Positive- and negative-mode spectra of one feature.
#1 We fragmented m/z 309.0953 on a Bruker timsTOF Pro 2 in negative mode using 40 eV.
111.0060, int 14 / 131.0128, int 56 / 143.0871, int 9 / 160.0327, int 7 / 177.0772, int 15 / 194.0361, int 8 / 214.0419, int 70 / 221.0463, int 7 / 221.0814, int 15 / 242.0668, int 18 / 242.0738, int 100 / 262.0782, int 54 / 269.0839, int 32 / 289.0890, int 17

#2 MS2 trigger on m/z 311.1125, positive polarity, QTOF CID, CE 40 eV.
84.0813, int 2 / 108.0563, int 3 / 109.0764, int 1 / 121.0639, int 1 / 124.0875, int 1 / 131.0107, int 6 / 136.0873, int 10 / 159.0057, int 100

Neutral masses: 310.1026 from 309.0953 as [M-H]-; 310.1052 from 311.1125 as [M+H]+.
Formula	C14H13F3N4O
Fragments	from the [M+H]+ precursor, 159.0057 C7H2F3O+, 136.0873 C7H10N3+, 131.0107 C6H2F3+
Smiles	O=C(c1ccc(F)c(F)c1F)N1CCCCC1c1nc[nH]n1
Name	2-(1H-1,2,4-triazol-3-yl)-1-(2,3,4-trifluorobenzoyl)piperidine
